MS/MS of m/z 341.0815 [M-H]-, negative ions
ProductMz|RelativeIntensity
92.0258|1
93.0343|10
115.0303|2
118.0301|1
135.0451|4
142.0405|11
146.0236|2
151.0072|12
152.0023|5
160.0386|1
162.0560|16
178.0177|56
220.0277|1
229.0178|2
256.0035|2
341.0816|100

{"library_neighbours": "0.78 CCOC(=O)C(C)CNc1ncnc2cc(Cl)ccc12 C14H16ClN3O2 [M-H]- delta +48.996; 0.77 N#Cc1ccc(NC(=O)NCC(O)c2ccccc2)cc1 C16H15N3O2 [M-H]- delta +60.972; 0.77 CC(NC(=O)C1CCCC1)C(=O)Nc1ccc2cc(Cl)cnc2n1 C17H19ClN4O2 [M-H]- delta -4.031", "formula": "C17H15ClN4O2", "fragments": "178.0177 C8H5ClN3-; 162.0560 C9H8NO2-; 151.0072 C7H4ClN2-", "smiles": "N#Cc1nc(N2CCN(C(=O)c3cccc(O)c3)CC2)ccc1Cl", "instrument": "Bruker timsTOF Pro 2", "collision_energy": "stepped 20/40/60 eV", "ccs": "189.7"}
